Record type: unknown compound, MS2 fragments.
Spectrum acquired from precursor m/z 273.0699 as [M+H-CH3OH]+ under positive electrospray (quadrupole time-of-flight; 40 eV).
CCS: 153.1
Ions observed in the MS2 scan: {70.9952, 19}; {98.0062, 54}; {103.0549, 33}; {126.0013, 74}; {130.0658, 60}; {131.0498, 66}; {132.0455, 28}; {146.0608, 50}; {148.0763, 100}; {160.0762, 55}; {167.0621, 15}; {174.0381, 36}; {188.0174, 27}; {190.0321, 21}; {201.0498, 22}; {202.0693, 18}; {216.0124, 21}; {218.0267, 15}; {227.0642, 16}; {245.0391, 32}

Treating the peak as [M+H-CH3OH]+ leaves a neutral of 273.0699 + 31.0189 = 304.0888 Da.
Of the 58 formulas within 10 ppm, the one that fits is C15H16N2O3S (+2.2 ppm, RDBE 9).
The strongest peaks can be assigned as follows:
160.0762 C10H10NO+, loss of C4H3NOS
148.0763 C9H10NO+, loss of C5H3NOS
146.0608 C9H8NO+, loss of C5H5NOS
131.0498 C9H7O+, loss of C5H6N2OS
130.0658 C9H8N+, loss of C5H5NO2S
126.0013 C5H4NOS+, loss of C9H9NO
98.0062 C4H4NS+, loss of C10H9NO2
Structural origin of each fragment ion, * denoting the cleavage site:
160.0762 *C(=O)N1CCCc2cccc(*)c21
148.0763 *N1CCCc2cccc(O)c21
146.0608 *N1CCCc2cccc(O)c21
131.0498 *CCCc1cccc(O)c1*
Annotated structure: 1-[4-(methoxymethyl)-1,3-thiazole-5-carbonyl]-1,2,3,4-tetrahydroquinolin-8-ol (C15H16N2O3S), COCc1ncsc1C(=O)N1CCCc2cccc(O)c21
